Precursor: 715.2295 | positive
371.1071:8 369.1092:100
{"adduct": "[2M+Na]+", "formula": "C14H22N2O6S", "instrument": "Bruker timsTOF Pro 2", "collision_energy": "40 eV", "ccs": "240.0"}
